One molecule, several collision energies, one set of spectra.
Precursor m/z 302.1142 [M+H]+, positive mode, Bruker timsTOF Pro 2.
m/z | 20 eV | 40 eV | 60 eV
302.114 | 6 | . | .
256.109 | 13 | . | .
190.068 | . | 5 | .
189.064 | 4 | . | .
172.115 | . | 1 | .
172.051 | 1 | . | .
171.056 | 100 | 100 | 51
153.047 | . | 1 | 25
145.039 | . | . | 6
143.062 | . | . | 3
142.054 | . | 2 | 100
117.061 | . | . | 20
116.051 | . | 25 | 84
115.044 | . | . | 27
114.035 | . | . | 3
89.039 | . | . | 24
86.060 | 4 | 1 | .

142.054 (C9H6N2+) becomes the base peak at high energy, while 171.056 (C10H7N2O+) holds that role at low energy.
Question: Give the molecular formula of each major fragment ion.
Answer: 256.109 C14H14N3O2+, 171.056 C10H7N2O+, 153.047 C10H5N2+, 142.054 C9H6N2+
Question: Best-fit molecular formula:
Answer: C15H15N3O4
Question: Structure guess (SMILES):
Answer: C1COCC(C(=O)O)N1C(=O)c1ccn(-c2ccccc2)n1
